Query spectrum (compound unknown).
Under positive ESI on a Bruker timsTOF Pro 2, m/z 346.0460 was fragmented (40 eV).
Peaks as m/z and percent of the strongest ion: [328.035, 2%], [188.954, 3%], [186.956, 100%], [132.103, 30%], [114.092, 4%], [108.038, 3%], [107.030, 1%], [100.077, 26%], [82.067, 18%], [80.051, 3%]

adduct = [M+H]+
neutral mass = 345.0376
precursor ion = C14H18BrFNO3+
fragments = 186.956 C7H5BrF+; 132.103 C6H14NO2+; 114.092 C6H12NO+; 100.077 C5H10NO+; 82.067 C5H8N+
formula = C14H17BrFNO3
rdbe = 6
groups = amide, alcohol, methoxy, benzene ring, pyrrolidine, aryl fluoride, aryl bromide
smiles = c1(Br)ccc(F)cc1CC(=O)N1CC(OC)CC1CO
name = 2-(2-bromo-5-fluorophenyl)-1-[(2S,4R)-2-(hydroxymethyl)-4-methoxypyrrolidin-1-yl]ethan-1-one
